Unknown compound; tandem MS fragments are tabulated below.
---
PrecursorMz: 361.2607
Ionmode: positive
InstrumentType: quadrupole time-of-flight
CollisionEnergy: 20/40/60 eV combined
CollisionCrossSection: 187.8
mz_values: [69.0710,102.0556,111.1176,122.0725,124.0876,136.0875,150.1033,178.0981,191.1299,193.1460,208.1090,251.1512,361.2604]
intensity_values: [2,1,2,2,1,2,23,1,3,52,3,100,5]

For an [M+H]+ ion, the uncharged species has mass 361.2607 - 1.0073 = 360.2534 Da.
Within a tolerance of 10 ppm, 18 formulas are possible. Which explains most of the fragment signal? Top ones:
C17H33FN4O3 -0.7 ppm, 100%
C18H37N2O3P -2.1 ppm, 100%
C20H32N4O2 +2.5 ppm, 100%
C19H37ClN2O2 -2.6 ppm, 100%
Rather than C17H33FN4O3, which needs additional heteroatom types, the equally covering C20H32N4O2 is selected (+2.5 ppm, RDBE 7).
Interpreting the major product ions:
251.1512 C12H19N4O2+, loss of C8H14
193.1460 C10H17N4+, loss of C10H16O2
191.1299 C10H15N4+, loss of C10H18O2
150.1033 C8H12N3+, loss of C12H21NO2
Cleaved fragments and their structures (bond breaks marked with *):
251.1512 *OCC(=O)N1CCN(c2cc(C3CC3)n[nH]2)CC1
193.1460 *N1CCN(c2cc(C3CC3)n[nH]2)CC1
191.1299 *N1CCN(c2cc(C3CC3)n[nH]2)CC1
ID: CCC1CCCCC1OCC(=O)N1CCN(c2cc(C3CC3)n[nH]2)CC1  FORMULA: C20H32N4O2
